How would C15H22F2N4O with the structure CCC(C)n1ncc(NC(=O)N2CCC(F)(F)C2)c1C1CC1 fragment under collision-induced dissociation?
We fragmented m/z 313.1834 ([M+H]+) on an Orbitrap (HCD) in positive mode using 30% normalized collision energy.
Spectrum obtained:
57.0699 | 3
108.0620 | 25
122.0349 | 2
134.0413 | 10
150.0662 | 100
206.1290 | 32
257.1211 | 47
313.1833 | 11
